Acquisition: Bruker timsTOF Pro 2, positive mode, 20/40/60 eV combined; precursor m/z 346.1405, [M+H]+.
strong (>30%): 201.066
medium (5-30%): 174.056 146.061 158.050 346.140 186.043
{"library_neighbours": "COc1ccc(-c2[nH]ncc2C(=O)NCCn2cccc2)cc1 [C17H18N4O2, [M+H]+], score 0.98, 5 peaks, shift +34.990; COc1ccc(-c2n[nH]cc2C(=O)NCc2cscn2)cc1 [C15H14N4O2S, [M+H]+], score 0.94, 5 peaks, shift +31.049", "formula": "C17H19N3O5", "fragments": "201.066 C11H9N2O2+, 186.043 C10H6N2O2+", "smiles": "COc1ccc(-c2n[nH]cc2C(=O)N2CCOC(CC(=O)O)C2)cc1", "name": "2-{4-[3-(4-methoxyphenyl)-1H-pyrazole-4-carbonyl]morpholin-2-yl}acetic acid"}
